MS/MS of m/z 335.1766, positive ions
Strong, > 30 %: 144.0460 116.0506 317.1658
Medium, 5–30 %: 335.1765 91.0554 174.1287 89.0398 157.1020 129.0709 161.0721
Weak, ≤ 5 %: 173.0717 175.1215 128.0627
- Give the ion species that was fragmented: [M+H]+
- Formulas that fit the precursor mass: C15H28Cl2N4 (+0.7 ppm), C15H27ClF4O (+2.0 ppm), C14H27F4O2P (+2.5 ppm), C21H22N2O2 (+3.6 ppm), C14H27FN4S2 (+9.6 ppm); 38 CHNOPSFCl formulas within 10 ppm
- Which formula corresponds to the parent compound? C21H22N2O2
- Output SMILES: N#CCc1cccc(C(=O)N2CCCC2(CO)Cc2ccccc2)c1
- Which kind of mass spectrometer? Bruker timsTOF Pro 2
- Collision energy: 20/40/60 eV combined
